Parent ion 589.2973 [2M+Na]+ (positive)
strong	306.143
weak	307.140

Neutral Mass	283.1532
Formula	C13H21N3O4
Smiles	COCCN1CC(C(=O)N2CCCNC(=O)C2)CC1=O
Instrument	Bruker timsTOF Pro 2
Collision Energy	60 eV
Ccs	222.2
